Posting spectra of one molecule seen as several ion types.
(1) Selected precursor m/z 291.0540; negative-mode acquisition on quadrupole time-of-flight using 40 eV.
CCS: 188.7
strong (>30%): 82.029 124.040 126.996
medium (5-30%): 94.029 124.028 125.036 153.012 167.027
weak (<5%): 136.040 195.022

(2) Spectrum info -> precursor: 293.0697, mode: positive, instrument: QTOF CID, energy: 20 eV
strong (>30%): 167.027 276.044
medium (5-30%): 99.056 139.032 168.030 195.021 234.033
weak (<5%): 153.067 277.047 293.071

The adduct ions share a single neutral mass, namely 292.0613 from 291.0540 as [M-H]-, 292.0624 from 293.0697 as [M+H]+.
{"formula": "C14H13ClN2O3", "fragments": "from the [M-H]- precursor, 167.027 C9H8ClO-, 126.996 C6H4ClO-, 124.040 C6H6NO2-, 124.028 C5H4N2O2-, 82.029 C4H4NO-", "smiles": "Cc1oncc1NC(=O)C1COc2ccc(Cl)cc2C1"}
